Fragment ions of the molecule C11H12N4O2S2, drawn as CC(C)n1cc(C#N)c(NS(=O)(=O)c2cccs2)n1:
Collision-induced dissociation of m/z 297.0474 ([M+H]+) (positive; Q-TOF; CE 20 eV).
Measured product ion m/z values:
strong (>30%): 255.0012
medium (5-30%): 107.0355 146.9577 189.0236 191.0374 256.9975 297.0481
weak (<5%): 85.0107 148.9731 231.0702 236.9905
